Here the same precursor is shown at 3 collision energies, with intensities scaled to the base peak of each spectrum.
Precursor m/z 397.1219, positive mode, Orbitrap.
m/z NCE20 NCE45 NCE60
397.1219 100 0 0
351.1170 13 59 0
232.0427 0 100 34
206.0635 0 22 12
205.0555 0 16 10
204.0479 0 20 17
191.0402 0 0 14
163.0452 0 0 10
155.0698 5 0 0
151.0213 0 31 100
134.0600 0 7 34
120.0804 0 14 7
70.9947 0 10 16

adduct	[M+H]+
formula	C21H20N2O4S
smiles	COc1cccc(-c2nc(C)c(C(=O)NC(Cc3ccccc3)C(=O)O)s2)c1
name	EiM08-12838
